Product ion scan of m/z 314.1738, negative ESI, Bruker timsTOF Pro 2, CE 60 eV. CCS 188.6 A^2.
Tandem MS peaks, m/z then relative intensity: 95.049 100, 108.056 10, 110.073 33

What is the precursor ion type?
[M-H]-
Determine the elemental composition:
C15H21N7O
Can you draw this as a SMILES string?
Cc1cc(NC(=O)NC2CCN(c3ncccn3)CC2)n(C)n1
